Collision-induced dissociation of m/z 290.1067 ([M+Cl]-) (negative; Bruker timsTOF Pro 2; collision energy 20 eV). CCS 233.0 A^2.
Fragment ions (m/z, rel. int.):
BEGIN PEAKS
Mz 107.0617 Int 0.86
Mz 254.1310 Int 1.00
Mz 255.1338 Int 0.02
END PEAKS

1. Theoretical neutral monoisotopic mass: 255.1372
2. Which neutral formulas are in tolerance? C15H17N3O (+0.5 ppm), C7H19ClFN7 (-0.6 ppm), C7H21N5O3S (+3.1 ppm), C12H18FN3O2 (-3.9 ppm), C10H17F4N3 (+5.6 ppm); 11 CHNOPSFCl formulas within 10 ppm
3. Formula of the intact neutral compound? C15H17N3O
4. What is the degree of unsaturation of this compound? 9
5. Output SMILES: Cc1ccccc1CNC(=O)Nc1ccncc1C
